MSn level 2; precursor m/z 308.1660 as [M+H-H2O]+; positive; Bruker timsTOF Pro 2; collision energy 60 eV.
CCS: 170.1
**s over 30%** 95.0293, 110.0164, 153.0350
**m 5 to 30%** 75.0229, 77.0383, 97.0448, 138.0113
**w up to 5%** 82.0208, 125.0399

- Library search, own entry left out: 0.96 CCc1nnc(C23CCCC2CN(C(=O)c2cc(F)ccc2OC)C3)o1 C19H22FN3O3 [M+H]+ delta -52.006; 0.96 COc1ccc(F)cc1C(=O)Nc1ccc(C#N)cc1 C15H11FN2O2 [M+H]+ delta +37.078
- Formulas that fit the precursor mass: C10H24FN7O2S (-1.0 ppm), C17H24FNO4 (+1.1 ppm), C15H29F2NS2 (-5.1 ppm), C10H21F2N7O3 (+5.8 ppm); 28 CHNOPSFCl formulas within 10 ppm
- Molecular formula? C17H24FNO4
- Informative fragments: 77.0383 = phenyl
- Canonical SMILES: COc1ccc(F)cc1C(=O)NCC(C)(C)C1(O)CCOCC1
